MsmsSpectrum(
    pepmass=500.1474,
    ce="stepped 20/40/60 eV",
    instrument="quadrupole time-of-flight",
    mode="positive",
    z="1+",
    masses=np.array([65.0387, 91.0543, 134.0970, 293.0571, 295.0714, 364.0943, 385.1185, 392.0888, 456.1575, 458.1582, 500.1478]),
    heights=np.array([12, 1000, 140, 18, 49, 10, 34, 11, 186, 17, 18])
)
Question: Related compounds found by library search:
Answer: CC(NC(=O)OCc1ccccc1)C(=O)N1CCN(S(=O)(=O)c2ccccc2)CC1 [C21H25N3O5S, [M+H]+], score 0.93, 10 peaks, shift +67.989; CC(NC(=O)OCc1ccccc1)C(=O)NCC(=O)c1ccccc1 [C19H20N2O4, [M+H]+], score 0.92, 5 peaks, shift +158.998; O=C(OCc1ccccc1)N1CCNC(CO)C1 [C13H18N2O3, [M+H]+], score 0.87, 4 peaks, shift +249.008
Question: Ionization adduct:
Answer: [M+H]+
Question: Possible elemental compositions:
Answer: C16H28F2N7O3PS2 (+0.1 ppm), C22H24F3N3O5S (+2.5 ppm), C17H27F2N5O6S2 (+6.1 ppm), C18H20F3N9O3S (+7.9 ppm), C39H17N (+8.1 ppm); 380 CHNOPSFCl formulas within 10 ppm
Question: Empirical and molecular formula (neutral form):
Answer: C22H24F3N3O5S
Question: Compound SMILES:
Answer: FC(F)(F)c1cccc(S(=O)(=O)N2CCN(C(=O)C(C)NC(=O)OCc3ccccc3)CC2)c1
Question: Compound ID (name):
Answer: benzyl N-(1-oxo-1-{4-[3-(trifluoromethyl)benzenesulfonyl]piperazin-1-yl}propan-2-yl)carbamate
